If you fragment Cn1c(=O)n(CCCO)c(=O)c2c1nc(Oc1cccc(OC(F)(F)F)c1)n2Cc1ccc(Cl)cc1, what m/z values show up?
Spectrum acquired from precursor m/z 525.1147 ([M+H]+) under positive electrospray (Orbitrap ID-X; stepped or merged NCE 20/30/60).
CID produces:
strong (>30%): 125.0150 [C7H6Cl+]
medium (5-30%): 507.1034 [C23H19ClF3N4O4+]
weak (<5%): 89.0383 [C7H5+] 525.1138 [C23H21ClF3N4O5+]
